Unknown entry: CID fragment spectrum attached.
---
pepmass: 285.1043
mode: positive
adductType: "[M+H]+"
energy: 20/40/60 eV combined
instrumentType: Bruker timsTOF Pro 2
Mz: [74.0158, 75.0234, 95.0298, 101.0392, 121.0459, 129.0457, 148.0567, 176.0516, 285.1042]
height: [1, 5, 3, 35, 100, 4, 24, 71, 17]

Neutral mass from [M+H]+: 285.1043 - 1.0073 = 284.0970 Da.
Of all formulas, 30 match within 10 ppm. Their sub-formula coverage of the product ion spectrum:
C13H14F2N2O3 -0.8 ppm, 100%
C9H13FN8S +0.8 ppm, 100%
C16H13FN2O2 +3.2 ppm, 100%
C11H14ClFN6 +6.2 ppm, 100%
C11H11F3N6 -9.5 ppm, 100%
Fragment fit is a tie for C16H13FN2O2 and C11H11F3N6. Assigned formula C16H13FN2O2 (+3.2 ppm, RDBE 11).
Key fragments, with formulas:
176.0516 C10H7FNO+, loss of C6H7NO
148.0567 C9H7FN+, loss of C7H7NO2
75.0234 C6H3+, loss of C10H11FN2O2
Which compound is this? 1-{[2-(4-fluorophenyl)-1,3-oxazol-4-yl]methyl}-3-methyl-1,2-dihydropyridin-2-one, C16H13FN2O2, SMILES Cc1cccn(Cc2coc(-c3ccc(F)cc3)n2)c1=O.
